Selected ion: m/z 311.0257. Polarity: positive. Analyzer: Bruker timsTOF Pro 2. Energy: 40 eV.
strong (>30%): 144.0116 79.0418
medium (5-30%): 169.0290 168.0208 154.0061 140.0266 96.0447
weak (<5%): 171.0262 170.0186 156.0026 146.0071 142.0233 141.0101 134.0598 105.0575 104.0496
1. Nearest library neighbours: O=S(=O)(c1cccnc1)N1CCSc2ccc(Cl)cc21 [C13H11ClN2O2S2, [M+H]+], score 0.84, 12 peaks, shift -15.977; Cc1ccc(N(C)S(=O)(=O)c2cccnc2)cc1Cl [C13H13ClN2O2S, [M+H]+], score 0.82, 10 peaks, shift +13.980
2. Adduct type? [M+H]+
3. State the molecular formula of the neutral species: C13H11ClN2O3S
4. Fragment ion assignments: 154.0061 C7H5ClNO+, 144.0116 C5H6NO2S+, 79.0418 C5H5N+
5. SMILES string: O=S(=O)(c1cccnc1)N1CCOc2ccc(Cl)cc21
